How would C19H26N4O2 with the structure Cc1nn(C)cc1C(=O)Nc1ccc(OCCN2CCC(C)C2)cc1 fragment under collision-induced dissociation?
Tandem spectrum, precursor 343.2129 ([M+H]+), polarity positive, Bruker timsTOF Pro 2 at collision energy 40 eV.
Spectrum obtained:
84.056 78
84.082 510
85.089 283
97.076 31
98.097 304
110.072 28
112.113 999
123.056 703
127.098 21
148.076 24
153.078 23
176.071 126
186.056 31
258.124 83
343.214 83
CCS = 185.2
